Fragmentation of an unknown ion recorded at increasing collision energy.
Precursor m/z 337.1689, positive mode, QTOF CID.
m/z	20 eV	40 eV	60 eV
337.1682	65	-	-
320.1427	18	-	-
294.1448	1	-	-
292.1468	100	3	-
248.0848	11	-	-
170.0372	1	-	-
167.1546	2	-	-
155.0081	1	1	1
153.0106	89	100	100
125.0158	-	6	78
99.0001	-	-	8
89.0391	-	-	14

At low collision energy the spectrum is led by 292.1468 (C17H23ClNO+); at high energy, 153.0106 (C8H6ClO+) takes over.
What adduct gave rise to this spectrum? [M+H]+
From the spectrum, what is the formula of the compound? C18H25ClN2O2
Which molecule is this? 3-[1-(2-chloro-4-methylbenzoyl)piperidin-3-yl]-2,2-dimethylpropanamide
What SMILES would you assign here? Cc1ccc(C(=O)N2CCCC(CC(C)(C)C(N)=O)C2)c(Cl)c1
